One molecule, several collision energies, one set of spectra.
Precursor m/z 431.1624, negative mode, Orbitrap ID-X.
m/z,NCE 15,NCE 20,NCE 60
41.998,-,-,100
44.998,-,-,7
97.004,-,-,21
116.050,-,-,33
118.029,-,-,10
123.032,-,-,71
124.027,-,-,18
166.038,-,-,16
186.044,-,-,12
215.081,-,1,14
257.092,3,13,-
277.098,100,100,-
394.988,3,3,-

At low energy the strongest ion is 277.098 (C17H13N2O2-), but at high energy 41.998 (CNO-) outgrows it.
adduct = [M+HCOO]-
fragments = 277.098 C17H13N2O2-; 257.092 C14H13N2O3-; 215.081 C12H11N2O2-; 166.038 C7H6N2O3-; 123.032 C6H5NO2-; 116.050 C8H6N-; 41.998 CNO-
formula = C21H23FN2O4
smiles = CC(NC(=O)C(Cc1ccccc1)NC(=O)OCc1ccccc1)C(=O)CF
